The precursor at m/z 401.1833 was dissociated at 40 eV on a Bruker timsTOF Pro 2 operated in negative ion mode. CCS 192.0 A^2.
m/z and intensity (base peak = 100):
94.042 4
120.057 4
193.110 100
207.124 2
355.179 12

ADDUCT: [M+HCOO]-
FORMULA: C19H24N4O3
RDBE: 10
SMILES: COc1ccccc1CCC(=O)NC1CCOCC1Nc1ccncn1
